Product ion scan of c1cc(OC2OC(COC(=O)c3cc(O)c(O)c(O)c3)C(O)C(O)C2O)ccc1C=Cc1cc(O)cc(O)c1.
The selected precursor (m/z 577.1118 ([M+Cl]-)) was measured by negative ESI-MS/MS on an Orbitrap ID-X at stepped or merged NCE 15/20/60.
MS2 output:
125.0239 38
169.0133 100
227.0706 38
